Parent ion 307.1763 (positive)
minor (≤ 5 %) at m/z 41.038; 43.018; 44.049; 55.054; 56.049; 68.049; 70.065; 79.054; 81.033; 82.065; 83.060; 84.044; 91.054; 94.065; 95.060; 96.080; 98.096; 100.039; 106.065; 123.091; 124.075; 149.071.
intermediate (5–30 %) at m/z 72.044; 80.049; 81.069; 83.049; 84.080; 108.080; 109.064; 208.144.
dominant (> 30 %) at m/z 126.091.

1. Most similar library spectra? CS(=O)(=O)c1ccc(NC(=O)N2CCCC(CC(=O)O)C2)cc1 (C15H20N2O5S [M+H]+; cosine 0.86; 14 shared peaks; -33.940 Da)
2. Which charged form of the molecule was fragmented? [M+H]+
3. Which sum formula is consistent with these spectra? C15H22N4O3
4. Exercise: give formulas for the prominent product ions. 208.144 C11H18N3O+, 126.091 C7H12NO+, 108.080 C7H10N+
5. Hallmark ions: 84.080 = tetrahydropyridinium (piperidine type)
6. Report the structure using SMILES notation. CC(=O)NCC(=O)N1CCCC(Cc2nc(C3CC3)no2)C1
7. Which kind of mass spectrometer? Orbitrap ID-X
8. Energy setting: 60% (normalized)
